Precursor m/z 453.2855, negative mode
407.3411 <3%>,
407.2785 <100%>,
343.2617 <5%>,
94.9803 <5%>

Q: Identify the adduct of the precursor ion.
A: [M+HCOO]-
Q: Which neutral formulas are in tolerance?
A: C24H40O5 (-0.7 ppm), C18H41N4O4P (+1.8 ppm), C25H36N4O (-4.0 ppm); 14 CHNOPSFCl formulas within 5 ppm
Q: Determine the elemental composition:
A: C24H40O5
Q: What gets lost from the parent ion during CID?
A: CH2O2 (formic acid from the adduct) to 407.2785
Q: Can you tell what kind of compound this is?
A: Bile acids, alcohols and derivatives
Q: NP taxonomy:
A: Terpenoids; Steroids; Cholane steroids
Q: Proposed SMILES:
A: CC(CCC(=O)O)C1CCC2C3C(O)CC4CC(O)CCC4(C)C3CC(O)C12C
Q: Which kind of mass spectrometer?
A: Orbitrap ID-X, MSn scans merged into one pseudo-MS2
Q: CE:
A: NCE 15/20/40/60 merged
